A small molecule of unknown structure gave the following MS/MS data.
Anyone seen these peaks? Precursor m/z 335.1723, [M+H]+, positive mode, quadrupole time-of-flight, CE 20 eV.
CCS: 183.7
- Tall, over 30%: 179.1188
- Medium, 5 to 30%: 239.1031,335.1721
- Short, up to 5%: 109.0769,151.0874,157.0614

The [M+H]+ assignment implies a neutral mass of 335.1723 - 1.0073 = 334.1650 Da.
Q: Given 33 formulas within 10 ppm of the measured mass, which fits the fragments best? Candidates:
C11H25F3N4O2S 0.0 ppm, 100%
C16H22N4O4 +2.7 ppm, 100%
C11H23ClN8O2 +5.3 ppm, 100%
C10H23N8O3P +5.8 ppm, 100%
Coverage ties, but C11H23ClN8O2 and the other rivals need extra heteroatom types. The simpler C16H22N4O4 is right (+2.7 ppm; RDBE 8).
The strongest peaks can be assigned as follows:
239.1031 C11H15N2O4+, loss of C5H8N2
179.1188 C10H15N2O+, loss of C6H8N2O3
Everything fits CCn1cc(C2OCCCC2NC(=O)c2cc(COC)on2)cn1, a C16H22N4O4 molecule.
